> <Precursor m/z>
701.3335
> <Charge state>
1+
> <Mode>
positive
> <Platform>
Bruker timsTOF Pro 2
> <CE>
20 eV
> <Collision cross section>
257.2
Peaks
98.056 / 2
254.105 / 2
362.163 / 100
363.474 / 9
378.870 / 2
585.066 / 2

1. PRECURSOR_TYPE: [2M+Na]+
2. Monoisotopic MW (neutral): 339.1714
3. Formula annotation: C17H26ClN3O2
4. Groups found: amide; alcohol; pyridine; piperidine; aryl chloride
5. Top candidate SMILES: CN(C)C(=O)c1cnc(N2CCC(C(C)(C)C)C(O)C2)c(Cl)c1
